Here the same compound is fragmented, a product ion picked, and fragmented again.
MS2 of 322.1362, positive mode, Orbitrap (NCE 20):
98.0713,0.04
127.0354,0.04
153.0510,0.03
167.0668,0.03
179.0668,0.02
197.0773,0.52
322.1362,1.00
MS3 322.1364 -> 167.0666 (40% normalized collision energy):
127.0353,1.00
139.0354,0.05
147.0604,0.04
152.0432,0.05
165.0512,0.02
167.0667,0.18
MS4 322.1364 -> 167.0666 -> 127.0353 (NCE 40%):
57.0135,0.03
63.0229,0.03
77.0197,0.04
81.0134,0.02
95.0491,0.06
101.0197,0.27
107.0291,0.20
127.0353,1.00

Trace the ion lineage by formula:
C16H18F2N3O2+ -(C6H9N3O2)-> C10H9F2+ -(C3H4)-> C7H5F2+
adduct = [M+H]+
formula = C16H17F2N3O2
smiles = Cn1cc(NC(=O)C2(c3ccc(F)cc3F)CCOCC2)cn1
